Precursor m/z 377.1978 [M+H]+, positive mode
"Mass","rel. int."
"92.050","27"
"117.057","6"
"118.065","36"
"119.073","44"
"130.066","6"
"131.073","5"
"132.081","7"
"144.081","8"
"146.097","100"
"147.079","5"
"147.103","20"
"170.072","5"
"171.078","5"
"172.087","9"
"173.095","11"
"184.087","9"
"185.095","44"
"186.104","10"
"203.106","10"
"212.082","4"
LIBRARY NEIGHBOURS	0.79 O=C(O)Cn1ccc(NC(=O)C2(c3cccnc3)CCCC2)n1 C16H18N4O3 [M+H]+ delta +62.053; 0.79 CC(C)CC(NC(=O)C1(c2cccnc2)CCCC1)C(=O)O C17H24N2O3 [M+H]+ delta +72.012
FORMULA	C22H24N4O2
SMILES	O=C(Nc1ccc2[nH]c(C3CCCO3)nc2c1)C1(c2cccnc2)CCCC1
INSTRUMENT	Bruker timsTOF Pro 2
COLLISION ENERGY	60 eV
CCS	201.4
